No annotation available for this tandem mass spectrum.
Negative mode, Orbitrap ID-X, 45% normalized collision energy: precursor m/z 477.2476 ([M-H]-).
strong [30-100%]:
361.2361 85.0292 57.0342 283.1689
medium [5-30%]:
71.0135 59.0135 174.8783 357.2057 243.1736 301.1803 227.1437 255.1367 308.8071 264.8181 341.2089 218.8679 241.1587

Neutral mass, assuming [M-H]-: 477.2476 + 1.0073 = 478.2549 Da.
5 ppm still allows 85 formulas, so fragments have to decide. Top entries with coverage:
C27H39FO4S -0.9 ppm, 87%
C22H34N6O6 +1.9 ppm, 87%
C26H38O8 -3.7 ppm, 87%
Parsimony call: C26H38O8 (-3.7 ppm, RDBE 8) beats C22H34N6O6, which covers the fragments equally but needs more heteroatom kinds.
The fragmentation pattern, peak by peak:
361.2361 C22H33O4-, loss of C4H4O4
357.2057 C22H29O4-, loss of C4H8O4
283.1689 C19H23O2-, loss of C7H14O6
85.0292 C4H5O2-, loss of C22H32O6
71.0135 C3H3O2-, loss of C23H34O6
59.0135 C2H3O2-, loss of C24H34O6; acetate or sugar cross-ring ion
57.0342 C3H5O-, loss of C23H32O7
This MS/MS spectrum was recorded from C=C1CC2C(C)(CCC(=O)O)C(C(C)(C)O)CCC2(C)C2C(=O)OC(C)(C(=O)OC)C(=O)C12C, which has the formula C26H38O8.
